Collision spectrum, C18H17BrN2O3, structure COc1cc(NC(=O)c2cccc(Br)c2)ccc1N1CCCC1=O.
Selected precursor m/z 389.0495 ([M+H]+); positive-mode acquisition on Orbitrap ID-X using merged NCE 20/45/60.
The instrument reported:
TALL (30-100%): m/z 182.944, 389.049
MEDIUM (5-30%): m/z 69.033, 317.999, 319.007, 333.023, 371.038
SHORT (0-5%): m/z 137.070, 172.959, 175.062, 190.086, 320.015, 321.023, 374.026
